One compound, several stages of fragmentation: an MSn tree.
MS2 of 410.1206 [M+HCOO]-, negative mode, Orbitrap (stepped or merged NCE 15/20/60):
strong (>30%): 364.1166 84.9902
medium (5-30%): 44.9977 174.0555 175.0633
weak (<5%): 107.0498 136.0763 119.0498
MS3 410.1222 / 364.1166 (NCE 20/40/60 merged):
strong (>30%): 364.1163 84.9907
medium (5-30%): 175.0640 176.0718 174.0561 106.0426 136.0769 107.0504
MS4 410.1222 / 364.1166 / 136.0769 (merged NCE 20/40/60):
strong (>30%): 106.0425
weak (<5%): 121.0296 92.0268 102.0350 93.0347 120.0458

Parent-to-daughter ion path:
C20H19F3NO5-, minus CH2O2 gives C19H17F3NO3-, minus C11H7F3O2 gives C8H10NO-
From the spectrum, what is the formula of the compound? C19H18F3NO3
Proposed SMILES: CN(Cc1cccc(O)c1)C(=O)C1CC1c1ccccc1OC(F)(F)F
